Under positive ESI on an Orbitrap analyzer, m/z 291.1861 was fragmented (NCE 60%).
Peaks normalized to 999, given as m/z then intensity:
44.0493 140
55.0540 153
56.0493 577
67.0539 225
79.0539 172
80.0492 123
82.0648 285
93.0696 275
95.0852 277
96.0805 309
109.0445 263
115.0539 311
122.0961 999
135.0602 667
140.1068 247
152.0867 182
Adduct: [M+H]+
Neutral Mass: 290.1794
Precursor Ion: C17H24FN2O+
Fragments: 135.0602 C9H8F+; 122.0961 C8H12N+; 56.0493 C3H6N+
Diagnostic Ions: 109.0445 = fluorobenzyl
Formula: C17H23FN2O
Rdbe: 7
Groups: amide, secondary amine, benzene ring, piperidine, aryl fluoride
Smiles: O=C(CCC1CCNCC1)NC1CC1c1cccc(F)c1
